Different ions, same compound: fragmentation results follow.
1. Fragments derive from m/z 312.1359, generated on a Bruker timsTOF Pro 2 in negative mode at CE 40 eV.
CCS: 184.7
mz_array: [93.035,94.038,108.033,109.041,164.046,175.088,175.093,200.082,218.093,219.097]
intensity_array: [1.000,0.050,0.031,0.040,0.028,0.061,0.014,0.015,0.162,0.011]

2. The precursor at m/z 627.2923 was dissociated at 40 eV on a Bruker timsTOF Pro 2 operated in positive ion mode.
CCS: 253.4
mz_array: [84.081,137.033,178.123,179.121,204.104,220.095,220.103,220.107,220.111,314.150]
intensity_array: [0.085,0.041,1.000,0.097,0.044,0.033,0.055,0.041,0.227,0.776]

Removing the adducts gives 313.1432 from 312.1359 as [M-H]-, 313.1425 from 627.2923 as [2M+H]+.
Formula	C17H19N3O3
Fragments	from the [2M+H]+ precursor, 314.150 C17H20N3O3+; 220.107 C11H14N3O2+; 204.104 C12H14NO2+; 178.123 C11H16NO+; 84.081 C5H10N+
Smiles	NC(=O)c1c[nH]c(C(=O)N2CCC(Oc3ccccc3)CC2)c1
Name	5-(4-phenoxypiperidine-1-carbonyl)-1H-pyrrole-3-carboxamide
